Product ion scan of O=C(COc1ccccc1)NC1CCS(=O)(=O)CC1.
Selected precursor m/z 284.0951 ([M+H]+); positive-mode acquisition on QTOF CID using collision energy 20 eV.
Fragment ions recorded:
>30% at m/z 162.059 107.050 284.096 133.032.
5-30% at m/z 77.040 150.059 79.055 190.054.
<5% at m/z 266.086 152.071 135.044.
Collision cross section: 169.1
